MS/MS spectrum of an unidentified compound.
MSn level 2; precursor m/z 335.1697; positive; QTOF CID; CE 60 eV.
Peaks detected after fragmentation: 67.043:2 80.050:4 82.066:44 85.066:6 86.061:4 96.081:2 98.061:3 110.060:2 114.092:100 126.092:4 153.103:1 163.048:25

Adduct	[M+H]+
Neutral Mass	334.1617
Precursor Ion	C14H22F3N4O2+
Fragments	163.048 C6H6F3N2+; 114.092 C6H12NO+; 86.061 C4H8NO+; 85.066 C5H9O+; 82.066 C5H8N+
Formula	C14H21F3N4O2
Rdbe	5
Smiles	FC(F)(F)Cn1ccnc1CN1CCCC1(COC)C(=O)NC
